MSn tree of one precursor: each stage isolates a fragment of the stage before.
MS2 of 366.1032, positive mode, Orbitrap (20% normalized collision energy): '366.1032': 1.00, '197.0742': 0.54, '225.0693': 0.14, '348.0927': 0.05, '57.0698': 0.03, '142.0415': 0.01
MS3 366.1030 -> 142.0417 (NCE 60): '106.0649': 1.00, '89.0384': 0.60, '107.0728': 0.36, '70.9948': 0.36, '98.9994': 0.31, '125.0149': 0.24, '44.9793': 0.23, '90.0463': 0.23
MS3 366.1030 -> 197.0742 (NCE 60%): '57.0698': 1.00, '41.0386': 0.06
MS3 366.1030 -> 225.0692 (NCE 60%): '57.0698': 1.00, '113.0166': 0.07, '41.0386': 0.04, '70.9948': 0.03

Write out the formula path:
C17H21ClN3O2S+ -(C10H12N2O2S)-> C7H9ClN+
C17H21ClN3O2S+ -(C8H8ClNO)-> C9H13N2OS+
C17H21ClN3O2S+ -(C7H8ClN)-> C10H13N2O2S+
- Which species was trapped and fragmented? [M+H]+
- What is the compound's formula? C17H20ClN3O2S
- Propose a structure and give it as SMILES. Cc1ccc(NC(=O)Cc2csc(NC(=O)C(C)(C)C)n2)cc1Cl
- Give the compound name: N-(4-{[(3-chloro-4-methylphenyl)carbamoyl]methyl}-1,3-thiazol-2-yl)-2,2-dimethylpropanamide
